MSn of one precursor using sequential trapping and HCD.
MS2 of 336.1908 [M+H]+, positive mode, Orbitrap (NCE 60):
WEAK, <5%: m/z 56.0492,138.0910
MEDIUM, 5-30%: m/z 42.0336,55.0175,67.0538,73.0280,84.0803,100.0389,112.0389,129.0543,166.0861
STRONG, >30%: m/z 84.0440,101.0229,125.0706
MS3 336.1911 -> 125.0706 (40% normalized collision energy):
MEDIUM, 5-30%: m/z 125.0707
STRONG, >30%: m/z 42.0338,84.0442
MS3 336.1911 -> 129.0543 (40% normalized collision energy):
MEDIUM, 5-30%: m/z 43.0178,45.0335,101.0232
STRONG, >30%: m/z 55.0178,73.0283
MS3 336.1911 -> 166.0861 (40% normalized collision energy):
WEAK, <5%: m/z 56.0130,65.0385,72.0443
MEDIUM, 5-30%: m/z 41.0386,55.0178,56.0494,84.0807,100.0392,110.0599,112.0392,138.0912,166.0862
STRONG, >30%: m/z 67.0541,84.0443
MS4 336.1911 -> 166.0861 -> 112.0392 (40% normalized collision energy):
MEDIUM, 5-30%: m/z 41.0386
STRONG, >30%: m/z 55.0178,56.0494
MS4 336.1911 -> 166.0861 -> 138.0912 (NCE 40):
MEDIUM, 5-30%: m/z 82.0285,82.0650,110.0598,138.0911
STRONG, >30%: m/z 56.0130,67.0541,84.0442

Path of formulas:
C17H26N3O4+ -(C11H17NO3)-> C6H9N2O+
C17H26N3O4+ -(C11H17N3O)-> C6H9O3+
C17H26N3O4+ -(C8H14N2O2)-> C9H12NO2+ -(C4H6)-> C5H6NO2+
C17H26N3O4+ -(C8H14N2O2)-> C9H12NO2+ -(CO)-> C8H12NO+
Neutral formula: C17H25N3O4. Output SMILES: CCOC(=O)CCC(=O)N1CCC(Oc2cc(C)nc(C)n2)CC1.
